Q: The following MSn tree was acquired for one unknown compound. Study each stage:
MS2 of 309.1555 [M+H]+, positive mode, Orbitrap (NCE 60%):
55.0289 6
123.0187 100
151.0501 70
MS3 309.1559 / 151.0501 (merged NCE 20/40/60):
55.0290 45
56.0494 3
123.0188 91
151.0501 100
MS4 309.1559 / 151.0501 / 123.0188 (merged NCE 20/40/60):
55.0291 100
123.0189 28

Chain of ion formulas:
C14H21N4O4+, minus C7H14N2O2 gives C7H7N2O2+, minus C2H4 gives C5H3N2O2+
{"formula": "C14H20N4O4", "smiles": "C1COc2c(C(=O)N3CCN(C(=O)OCC)CC3)cnn2C1"}
